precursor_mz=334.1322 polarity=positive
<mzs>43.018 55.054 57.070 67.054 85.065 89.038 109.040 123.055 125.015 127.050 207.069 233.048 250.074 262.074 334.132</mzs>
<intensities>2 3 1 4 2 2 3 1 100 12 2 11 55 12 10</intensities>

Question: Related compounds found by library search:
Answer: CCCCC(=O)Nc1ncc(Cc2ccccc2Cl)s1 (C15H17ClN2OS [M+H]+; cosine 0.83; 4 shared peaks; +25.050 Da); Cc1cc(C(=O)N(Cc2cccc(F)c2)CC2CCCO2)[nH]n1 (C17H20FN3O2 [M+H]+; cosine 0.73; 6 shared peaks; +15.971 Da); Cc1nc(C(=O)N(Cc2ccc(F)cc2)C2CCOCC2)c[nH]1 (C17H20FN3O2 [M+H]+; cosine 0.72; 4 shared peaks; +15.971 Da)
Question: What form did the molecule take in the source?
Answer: [M+H]+
Question: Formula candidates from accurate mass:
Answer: C9H22Cl2FN7O (+0.7 ppm), C14H23NO6S (+0.9 ppm), C17H20ClN3O2 (+1.6 ppm), C15H16F5N3 (-4.5 ppm), C10H22F2N3O5P (-4.8 ppm); 26 CHNOPSFCl formulas within 5 ppm
Question: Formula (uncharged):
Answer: C17H20ClN3O2
Question: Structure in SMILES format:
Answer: c1(C)cc(C(=O)NCc2ccccc2Cl)n(C2CCOCC2)n1
Question: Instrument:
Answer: Orbitrap ID-X
Question: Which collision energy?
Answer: merged NCE 20/30/60
